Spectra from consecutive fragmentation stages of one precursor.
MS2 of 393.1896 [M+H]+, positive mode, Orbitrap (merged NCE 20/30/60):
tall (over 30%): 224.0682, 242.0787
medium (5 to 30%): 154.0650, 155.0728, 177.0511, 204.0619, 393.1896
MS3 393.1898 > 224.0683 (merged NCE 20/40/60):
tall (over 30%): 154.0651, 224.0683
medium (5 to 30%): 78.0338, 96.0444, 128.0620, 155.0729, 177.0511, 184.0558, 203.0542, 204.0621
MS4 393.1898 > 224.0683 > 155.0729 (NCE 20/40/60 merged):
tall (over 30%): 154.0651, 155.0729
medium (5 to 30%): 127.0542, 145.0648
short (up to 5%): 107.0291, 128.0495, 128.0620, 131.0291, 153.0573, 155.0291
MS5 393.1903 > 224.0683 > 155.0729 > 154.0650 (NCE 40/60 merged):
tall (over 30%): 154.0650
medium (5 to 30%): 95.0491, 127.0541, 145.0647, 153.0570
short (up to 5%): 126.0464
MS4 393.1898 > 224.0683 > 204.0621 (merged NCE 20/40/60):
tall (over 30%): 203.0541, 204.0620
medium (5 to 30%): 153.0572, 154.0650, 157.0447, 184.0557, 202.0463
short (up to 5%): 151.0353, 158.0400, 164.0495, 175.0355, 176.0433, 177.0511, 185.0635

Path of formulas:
C20H24F3N4O+ -(C8H15N3O)-> C12H9F3N+ -(CF3)-> C11H9N+ -(H)-> C11H8N+
C20H24F3N4O+ -(C8H15N3O)-> C12H9F3N+ -(FH)-> C12H8F2N+
1. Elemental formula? C20H23F3N4O
2. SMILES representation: O=C(c1ccc(C(F)(F)F)cc1N1CCCC1)N1CCC(c2cn[nH]c2)CC1
